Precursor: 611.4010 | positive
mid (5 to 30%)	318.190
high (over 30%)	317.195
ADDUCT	[2M+Na]+
FORMULA	C15H26N4O2
FRAGMENTS	317.195 C15H26N4NaO2+
INSTRUMENT	Bruker timsTOF Pro 2
COLLISION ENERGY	20 eV
CCS	226.6
